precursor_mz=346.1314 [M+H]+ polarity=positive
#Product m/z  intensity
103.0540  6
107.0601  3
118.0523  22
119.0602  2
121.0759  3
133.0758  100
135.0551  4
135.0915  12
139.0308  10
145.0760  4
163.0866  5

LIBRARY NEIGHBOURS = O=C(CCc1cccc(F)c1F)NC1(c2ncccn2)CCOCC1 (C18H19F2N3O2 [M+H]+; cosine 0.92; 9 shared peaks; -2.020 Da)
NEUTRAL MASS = 345.1244
CANDIDATE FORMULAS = C18H20ClN3O2 (-0.8 ppm), C14H18F3N5S (+1.8 ppm), C14H21FN3O4P (-3.6 ppm); 28 CHNOPSFCl formulas within 5 ppm
FORMULA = C18H20ClN3O2
FRAGMENTS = 163.0866 C9H11N2O+, 145.0760 C9H9N2+, 139.0308 C8H8Cl+, 135.0915 C8H11N2+, 135.0551 C7H7N2O+, 133.0758 C8H9N2+, 118.0523 C7H6N2+, 103.0540 C8H7+
SMILES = O=C(CCc1cccc(Cl)c1)NC1(c2ncccn2)CCOCC1
NAME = 3-(3-chlorophenyl)-N-[4-(pyrimidin-2-yl)oxan-4-yl]propanamide
INSTRUMENT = Orbitrap ID-X
COLLISION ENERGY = NCE 60
